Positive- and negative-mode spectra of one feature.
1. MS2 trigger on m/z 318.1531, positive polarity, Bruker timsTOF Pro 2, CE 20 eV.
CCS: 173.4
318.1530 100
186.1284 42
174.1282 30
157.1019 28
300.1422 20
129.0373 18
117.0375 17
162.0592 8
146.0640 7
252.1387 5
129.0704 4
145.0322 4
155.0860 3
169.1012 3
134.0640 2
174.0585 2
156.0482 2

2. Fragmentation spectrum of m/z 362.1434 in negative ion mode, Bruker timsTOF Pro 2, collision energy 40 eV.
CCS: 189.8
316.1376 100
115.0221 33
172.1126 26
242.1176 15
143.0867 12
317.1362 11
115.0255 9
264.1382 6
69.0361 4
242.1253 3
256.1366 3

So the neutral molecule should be 317.1458 from 318.1531 as [M+H]+; 317.1452 from 362.1434 as [M+HCOO]-.
FORMULA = C18H23NO2S
FRAGMENTS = from the [M+HCOO]- precursor, 316.1376 C18H22NO2S-, 242.1176 C15H16NO2-, 172.1126 C12H14N-, 143.0867 C11H11-, 115.0221 C5H7OS-
SMILES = O=C(NCC1C2CCc3ccccc3C21)C1(O)CCSCC1
NAME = N-({1H,1aH,2H,3H,7bH-cyclopropa[a]naphthalen-1-yl}methyl)-4-hydroxythiane-4-carboxamide
